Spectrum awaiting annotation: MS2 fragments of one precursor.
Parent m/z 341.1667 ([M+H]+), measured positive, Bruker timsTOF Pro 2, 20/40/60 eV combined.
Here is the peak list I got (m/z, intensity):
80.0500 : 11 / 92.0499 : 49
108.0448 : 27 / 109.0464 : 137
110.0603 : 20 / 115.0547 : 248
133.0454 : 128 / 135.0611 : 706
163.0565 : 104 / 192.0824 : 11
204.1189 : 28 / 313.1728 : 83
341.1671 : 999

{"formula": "C20H21FN2O2", "smiles": "O=C(N1CCC(OCc2ccncc2)C1)C1(c2cccc(F)c2)CC1"}
